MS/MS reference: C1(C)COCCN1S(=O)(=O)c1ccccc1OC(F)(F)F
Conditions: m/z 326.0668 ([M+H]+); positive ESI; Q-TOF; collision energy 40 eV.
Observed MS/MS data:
strong (>30%): 111.0245 95.0295
medium (5-30%): 224.9830 158.9914 158.0178 123.0358 92.0273 86.0605
